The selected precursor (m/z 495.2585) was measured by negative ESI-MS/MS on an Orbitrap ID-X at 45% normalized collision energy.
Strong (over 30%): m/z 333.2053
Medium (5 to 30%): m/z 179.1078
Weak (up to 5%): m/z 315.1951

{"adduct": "[M-H]-", "formula": "C26H40O9", "class": "Prenol lipids / Terpene glycosides", "smiles": "CC(C)c1cc2c(c(O)c1OC1OC(CO)C(O)C(O)C1O)CC1(O)CCC(O)C(C)(C)C1CC2"}
